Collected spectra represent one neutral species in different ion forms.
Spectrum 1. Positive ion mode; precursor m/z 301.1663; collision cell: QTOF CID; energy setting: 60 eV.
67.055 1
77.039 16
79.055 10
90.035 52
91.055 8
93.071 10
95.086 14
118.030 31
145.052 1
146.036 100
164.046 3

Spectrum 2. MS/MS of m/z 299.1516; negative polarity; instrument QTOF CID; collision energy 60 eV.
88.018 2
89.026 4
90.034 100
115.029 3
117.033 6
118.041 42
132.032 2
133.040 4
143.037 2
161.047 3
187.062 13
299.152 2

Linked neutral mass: 300.1590 from 301.1663 as [M+H]+; 300.1589 from 299.1516 as [M-H]-
Formula	C16H20N4O2
Fragments	from the [M+H]+ precursor, 146.036 C7H4N3O+; 95.086 C7H11+; 93.071 C7H9+; 79.055 C6H7+; 77.039 C6H5+
Smiles	O=C(NC1CCOC2(CCCC2)C1)c1cccc2nn[nH]c12
